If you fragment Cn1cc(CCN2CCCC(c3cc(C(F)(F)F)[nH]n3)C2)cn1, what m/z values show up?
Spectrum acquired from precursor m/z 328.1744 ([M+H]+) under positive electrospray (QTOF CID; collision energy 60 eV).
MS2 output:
> 30 %:
109.0761 [C6H9N2+]
5–30 %:
67.0416 [C4H5N+], 68.0495 [C4H6N+], 80.0495 [C5H6N+], 82.0651 [C5H8N+], 83.0603 [C4H7N2+], 169.0577 [C8H7F2N2+]
≤ 5 %:
81.0445 [C4H5N2+], 92.0489 [C6H6N+], 93.0449 [C5H5N2+], 94.0522, 149.0329 [C5H4F3N2+], 183.0736 [C9H9F2N2+], 189.0638 [C8H8F3N2+]
Ion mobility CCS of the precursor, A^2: 176.5
